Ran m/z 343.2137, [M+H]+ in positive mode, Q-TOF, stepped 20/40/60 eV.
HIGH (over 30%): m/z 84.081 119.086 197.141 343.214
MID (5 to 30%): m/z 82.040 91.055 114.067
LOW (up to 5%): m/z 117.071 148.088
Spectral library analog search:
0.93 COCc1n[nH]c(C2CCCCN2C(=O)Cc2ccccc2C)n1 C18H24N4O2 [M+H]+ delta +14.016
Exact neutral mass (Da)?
342.2056
Neutral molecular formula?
C19H26N4O2
Which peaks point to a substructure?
91.055 = benzyl/tropylium, 84.081 = tetrahydropyridinium (piperidine type)
Tentative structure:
COCc1n[nH]c(C2CCCCN2C(=O)Cc2c(C)cccc2C)n1
Library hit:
2-(2,6-dimethylphenyl)-1-{2-[3-(methoxymethyl)-1H-1,2,4-triazol-5-yl]piperidin-1-yl}ethan-1-one
